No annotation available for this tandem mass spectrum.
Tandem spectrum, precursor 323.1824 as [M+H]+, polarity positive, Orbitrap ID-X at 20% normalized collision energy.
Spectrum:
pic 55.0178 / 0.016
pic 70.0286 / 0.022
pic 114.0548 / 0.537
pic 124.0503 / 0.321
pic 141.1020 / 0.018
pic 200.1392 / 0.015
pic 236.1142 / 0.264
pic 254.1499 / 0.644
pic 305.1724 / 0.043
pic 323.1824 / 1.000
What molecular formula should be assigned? C14H22N6O3. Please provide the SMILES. O=C(CCn1cncn1)N1CCN(C(=O)N2CCOCC2)CC1.
